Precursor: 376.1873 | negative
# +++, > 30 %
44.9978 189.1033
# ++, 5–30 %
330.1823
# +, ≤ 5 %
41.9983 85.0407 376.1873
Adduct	[M+HCOO]-
Formula	C18H25N3O3
Diagnostic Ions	41.9983 = cyanate
Smiles	O=C1CC(c2ccccc2)N(C(=O)NC2CCC(O)CC2)CCN1
Instrument	Orbitrap ID-X, MSn scans merged into one pseudo-MS2
Collision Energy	merged NCE 15/20/40/60
